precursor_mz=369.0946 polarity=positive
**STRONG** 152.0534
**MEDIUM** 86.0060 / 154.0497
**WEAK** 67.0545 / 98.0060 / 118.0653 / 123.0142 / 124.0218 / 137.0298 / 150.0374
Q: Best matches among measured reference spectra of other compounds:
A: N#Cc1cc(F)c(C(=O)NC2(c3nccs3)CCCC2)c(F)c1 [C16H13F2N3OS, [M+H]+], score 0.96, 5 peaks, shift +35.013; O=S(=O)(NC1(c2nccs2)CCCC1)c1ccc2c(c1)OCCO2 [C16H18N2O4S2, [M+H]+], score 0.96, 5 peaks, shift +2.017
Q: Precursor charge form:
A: [M+H]+
Q: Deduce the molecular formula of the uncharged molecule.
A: C16H20N2O4S2
Q: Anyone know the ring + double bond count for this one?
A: 8
Q: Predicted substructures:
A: methoxy, sulfonamide, benzene ring, thiazole
Q: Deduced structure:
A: COc1cc(OC)cc(S(=O)(=O)NC2(c3nccs3)CCCC2)c1
Q: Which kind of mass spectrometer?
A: Bruker timsTOF Pro 2
Q: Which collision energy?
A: 20/40/60 eV combined
Q: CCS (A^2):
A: 182.2
